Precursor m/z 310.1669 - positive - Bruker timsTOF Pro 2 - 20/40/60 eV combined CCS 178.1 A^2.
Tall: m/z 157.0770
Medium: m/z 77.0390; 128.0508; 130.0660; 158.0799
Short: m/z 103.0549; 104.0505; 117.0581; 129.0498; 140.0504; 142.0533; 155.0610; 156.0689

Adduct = [M+H]+
Formula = C17H19N5O
Smiles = OC1CC(NCc2cnn(-c3ccccc3)c2)C1n1cccn1
